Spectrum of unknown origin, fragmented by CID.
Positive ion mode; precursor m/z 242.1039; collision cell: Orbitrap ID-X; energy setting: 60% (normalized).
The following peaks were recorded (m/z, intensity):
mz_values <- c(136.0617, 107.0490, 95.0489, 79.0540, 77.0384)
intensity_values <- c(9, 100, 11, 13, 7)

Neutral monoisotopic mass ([M+H]+): 242.1039 - 1.0073 = 241.0966 Da
Mass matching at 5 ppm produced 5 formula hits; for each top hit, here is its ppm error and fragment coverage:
C12H11N5O +1.1 ppm, 100%
C9H20FNOS2 -1.7 ppm, 0%
C8H16FNO6 +1.9 ppm, 0%
C12H19NS2 +3.0 ppm, 14%
C9H12FN5O2 -3.6 ppm, 100%
Candidate C12H11N5O preferred (+1.1 ppm, RDBE 10); candidates such as C9H12FN5O2 achieve the same coverage only with more heteroatom kinds.
Diagnostic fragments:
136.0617 C5H6N5+, loss of C7H6O; protonated adenine
107.0490 C7H7O+, loss of C5H5N5
95.0489 C6H7O+, loss of C6H5N5
79.0540 C6H7+, loss of C6H5N5O
77.0384 C6H5+, loss of C6H7N5O; phenyl
Fragments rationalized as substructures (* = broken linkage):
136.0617 *Nc1ncnc2nc[nH]c12
107.0490 *Cc1cccc(O)c1
95.0489 *c1cccc(O)c1
79.0540 *c1cccc(*)c1
What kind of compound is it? Imidazopyrimidines / Purines and purine derivatives
Everything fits c12[nH]cnc1ncnc2NCc1cccc(O)c1, a C12H11N5O molecule.
